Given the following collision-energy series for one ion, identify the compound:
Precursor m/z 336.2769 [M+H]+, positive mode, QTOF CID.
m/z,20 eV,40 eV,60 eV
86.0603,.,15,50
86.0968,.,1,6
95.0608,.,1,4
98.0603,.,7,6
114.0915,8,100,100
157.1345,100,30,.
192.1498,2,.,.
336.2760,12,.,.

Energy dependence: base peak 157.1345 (C8H17N2O+) at low CE -> 114.0915 (C6H12NO+) at high CE.
1. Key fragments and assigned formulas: 157.1345 C8H17N2O+, 114.0915 C6H12NO+, 86.0603 C4H8NO+
2. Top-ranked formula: C18H33N5O
3. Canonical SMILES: CCN(C)C(=O)CCN(C)CC1CCCN(C)C1c1cncn1C
